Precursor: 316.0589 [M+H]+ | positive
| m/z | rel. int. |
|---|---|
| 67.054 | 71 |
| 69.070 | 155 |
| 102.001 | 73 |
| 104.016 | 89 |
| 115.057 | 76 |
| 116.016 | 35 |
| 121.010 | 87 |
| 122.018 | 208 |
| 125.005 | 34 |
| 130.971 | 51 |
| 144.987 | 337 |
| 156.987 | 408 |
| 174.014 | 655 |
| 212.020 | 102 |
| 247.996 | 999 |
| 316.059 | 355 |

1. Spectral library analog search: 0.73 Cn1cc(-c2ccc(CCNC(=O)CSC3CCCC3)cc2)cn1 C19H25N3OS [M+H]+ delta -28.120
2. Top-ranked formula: C14H18ClNOS2
3. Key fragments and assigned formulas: 247.996 C9H11ClNOS2+; 212.020 C9H10NOS2+; 174.014 C7H9ClNS+; 156.987 C7H6ClS+; 144.987 C6H6ClS+; 122.018 C7H6S+; 104.016 C3H6NOS+; 69.070 C5H9+
4. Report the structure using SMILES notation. s1c(Cl)cc2c1CCN(C(=O)CSC1CCCC1)C2
5. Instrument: Orbitrap ID-X
6. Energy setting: NCE 20/30/60 merged
